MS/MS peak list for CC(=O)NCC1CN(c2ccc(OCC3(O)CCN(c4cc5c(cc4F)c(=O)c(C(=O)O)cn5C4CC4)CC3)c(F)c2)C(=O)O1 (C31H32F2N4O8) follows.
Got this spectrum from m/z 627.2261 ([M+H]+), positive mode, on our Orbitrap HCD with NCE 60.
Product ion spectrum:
[127.0426, 41]
[164.0508, 34]
[188.0873, 26]
[201.0950, 38]
[217.0413, 57]
[243.0587, 28]
[257.1099, 21]
[259.1369, 49]
[261.0792, 21]
[273.0677, 49]
[275.0836, 31]
[283.0888, 86]
[286.1483, 50]
[287.1206, 35]
[301.0997, 92]
[314.1438, 67]
[315.1509, 34]
[325.1357, 38]
[343.1467, 100]
[359.1407, 26]
